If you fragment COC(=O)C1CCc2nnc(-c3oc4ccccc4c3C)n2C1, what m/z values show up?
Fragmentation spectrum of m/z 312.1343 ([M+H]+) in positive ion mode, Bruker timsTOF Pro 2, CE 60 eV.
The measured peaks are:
intense (over 30%): [103.0546 [C8H7+] / 131.0504 [C9H7O+] / 146.0623 / 156.0460 / 157.0519 / 158.0610 / 252.1144 [C15H14N3O+]]
moderate (5 to 30%): [77.0387 [C6H5+] / 78.0348 / 91.0546 [C7H7+] / 115.0548 [C9H7+] / 119.0494 [C8H7O+] / 128.0564 / 130.0653 / 144.0505 / 157.0659 / 171.0560 / 172.0629 / 209.0899 / 213.0905]
Ion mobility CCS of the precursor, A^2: 173.3
